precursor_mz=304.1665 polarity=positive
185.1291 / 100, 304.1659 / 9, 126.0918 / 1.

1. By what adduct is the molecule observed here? [M+H]+
2. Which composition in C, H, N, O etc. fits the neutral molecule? C16H21N3O3
3. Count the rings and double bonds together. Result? 8
4. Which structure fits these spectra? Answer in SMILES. CC(=O)NCC1CN(C(C)c2nc3ccccc3o2)CCO1
5. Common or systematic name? N-({4-[1-(1,3-benzoxazol-2-yl)ethyl]morpholin-2-yl}methyl)acetamide
6. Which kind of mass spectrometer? Bruker timsTOF Pro 2
7. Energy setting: 20 eV
8. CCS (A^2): 169.5
